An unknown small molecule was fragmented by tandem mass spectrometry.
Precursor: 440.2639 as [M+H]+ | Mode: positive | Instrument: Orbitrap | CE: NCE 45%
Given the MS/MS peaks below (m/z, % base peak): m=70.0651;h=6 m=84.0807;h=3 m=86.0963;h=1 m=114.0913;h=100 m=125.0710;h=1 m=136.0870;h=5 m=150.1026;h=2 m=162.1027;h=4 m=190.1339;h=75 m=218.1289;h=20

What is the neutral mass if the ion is [M+H]+? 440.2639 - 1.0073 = 439.2566 Da.
Mass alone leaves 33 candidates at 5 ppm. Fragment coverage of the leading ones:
C18H34N9O2P -1.6 ppm, 100%
C22H32F3N5O +1.7 ppm, 100%
C19H34ClN9O -2.0 ppm, 100%
C24H33N5O3 -3.9 ppm, 100%
Equal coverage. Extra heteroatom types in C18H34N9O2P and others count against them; C24H33N5O3 stands (-3.9 ppm, RDBE 11).
Peak-by-peak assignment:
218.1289 C12H16N3O+, loss of C12H18N2O2
190.1339 C11H16N3+, loss of C13H18N2O3
136.0870 C7H10N3+, loss of C17H24N2O3
114.0913 C6H12NO+, loss of C18H22N4O2
70.0651 C4H8N+, loss of C20H26N4O3
Substructure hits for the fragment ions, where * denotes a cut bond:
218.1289 *C(=O)C1CCCN(c2nc(C)cc(C)n2)C1
190.1339 *C1CCCN(c2nc(C)cc(C)n2)C1
114.0913 *CCN1CCOCC1
Confirmed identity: EiM08-38574, C24H33N5O3, C1CN(CCOc2ccccc2NC(=O)C2CCCN(c3nc(C)cc(C)n3)C2)CCO1
The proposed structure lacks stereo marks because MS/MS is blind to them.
